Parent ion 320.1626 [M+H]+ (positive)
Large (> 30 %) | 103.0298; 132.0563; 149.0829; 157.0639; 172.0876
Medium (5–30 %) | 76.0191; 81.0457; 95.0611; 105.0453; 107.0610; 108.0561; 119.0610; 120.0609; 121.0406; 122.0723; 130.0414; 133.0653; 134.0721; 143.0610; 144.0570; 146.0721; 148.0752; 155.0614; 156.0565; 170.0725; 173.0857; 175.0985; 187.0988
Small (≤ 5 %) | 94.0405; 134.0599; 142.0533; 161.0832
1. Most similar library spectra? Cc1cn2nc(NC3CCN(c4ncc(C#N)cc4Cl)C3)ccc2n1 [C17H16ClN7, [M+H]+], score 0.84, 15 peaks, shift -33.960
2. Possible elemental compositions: C14H18FN7O (-1.1 ppm), C17H17N7 (+2.4 ppm), C13H22F5NO2 (-5.5 ppm), C9H24F2N5O3P (-9.9 ppm); 33 CHNOPSFCl formulas within 10 ppm
3. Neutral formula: C17H17N7
4. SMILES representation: Cc1cn2nc(NC3CCN(c4ccc(C#N)cn4)C3)ccc2n1
5. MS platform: Bruker timsTOF Pro 2
6. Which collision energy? 60 eV
7. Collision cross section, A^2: 185.8
